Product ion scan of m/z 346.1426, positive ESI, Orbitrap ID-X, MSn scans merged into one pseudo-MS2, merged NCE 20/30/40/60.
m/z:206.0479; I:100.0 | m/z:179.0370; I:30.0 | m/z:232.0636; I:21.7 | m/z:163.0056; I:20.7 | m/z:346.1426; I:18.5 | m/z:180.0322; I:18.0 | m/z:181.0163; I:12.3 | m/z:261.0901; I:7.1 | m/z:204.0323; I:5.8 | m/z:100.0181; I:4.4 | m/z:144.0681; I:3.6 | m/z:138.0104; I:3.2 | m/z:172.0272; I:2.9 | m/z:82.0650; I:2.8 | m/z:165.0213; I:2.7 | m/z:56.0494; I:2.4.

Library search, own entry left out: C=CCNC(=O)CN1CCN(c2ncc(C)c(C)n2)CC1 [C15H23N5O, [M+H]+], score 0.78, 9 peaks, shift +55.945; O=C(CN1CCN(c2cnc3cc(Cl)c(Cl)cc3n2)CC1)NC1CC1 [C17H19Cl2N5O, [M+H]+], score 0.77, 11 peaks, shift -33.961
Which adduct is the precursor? [M+H]+
Which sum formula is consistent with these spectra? C17H20ClN5O
What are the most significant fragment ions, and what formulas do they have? 261.0901 C13H14ClN4+, 232.0636 C12H11ClN3+, 206.0479 C10H9ClN3+, 204.0323 C10H7ClN3+, 180.0322 C8H7ClN3+, 163.0056 C8H4ClN2+
Can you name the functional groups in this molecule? amide, tertiary amine, pyridine, piperazine, aryl chloride
Structure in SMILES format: O=C(CN1CCN(c2ccc3cc(Cl)cnc3n2)CC1)NC1CC1
